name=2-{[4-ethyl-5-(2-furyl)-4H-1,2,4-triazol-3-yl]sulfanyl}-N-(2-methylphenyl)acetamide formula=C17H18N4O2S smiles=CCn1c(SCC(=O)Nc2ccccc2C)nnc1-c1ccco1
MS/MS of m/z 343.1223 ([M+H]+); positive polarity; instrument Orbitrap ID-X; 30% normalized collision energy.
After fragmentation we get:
- tall, >30%: 236.049 [C10H10N3O2S+]
- medium, 5-30%: 121.040 149.035 194.038 [C8H8N3OS+] 343.122 [C17H19N4O2S+]
- short, <5%: 208.018 [C8H6N3O2S+] 208.054 [C9H10N3OS+] 325.112 [C17H17N4OS+]
